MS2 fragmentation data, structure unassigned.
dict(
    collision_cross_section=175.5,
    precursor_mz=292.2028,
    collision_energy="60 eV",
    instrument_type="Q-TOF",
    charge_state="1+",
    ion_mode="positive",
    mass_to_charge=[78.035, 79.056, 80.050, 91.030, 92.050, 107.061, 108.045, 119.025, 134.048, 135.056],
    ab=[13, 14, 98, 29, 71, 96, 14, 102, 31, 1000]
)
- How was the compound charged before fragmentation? [M+H]+
- Molecular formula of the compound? C16H25N3O2
- Library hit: 1-(5-methylpyridin-3-yl)-3-[(oxan-2-yl)methyl]-3-propylurea
- 2D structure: CCCN(CC1CCCCO1)C(=O)Nc1cncc(C)c1
